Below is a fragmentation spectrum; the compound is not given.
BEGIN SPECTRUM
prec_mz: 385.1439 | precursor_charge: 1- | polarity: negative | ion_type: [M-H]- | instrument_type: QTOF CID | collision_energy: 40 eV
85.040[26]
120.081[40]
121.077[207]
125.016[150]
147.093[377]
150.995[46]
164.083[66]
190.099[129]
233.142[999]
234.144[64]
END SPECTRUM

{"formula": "C20H23ClN4O2", "smiles": "c1(Cl)ccc(CC(=O)N2CCN(C(=O)c3[nH]nc4c3CCCC4)CC2)cc1", "name": "2-(4-chlorophenyl)-1-[4-(4,5,6,7-tetrahydro-2H-indazole-3-carbonyl)piperazin-1-yl]ethan-1-one"}
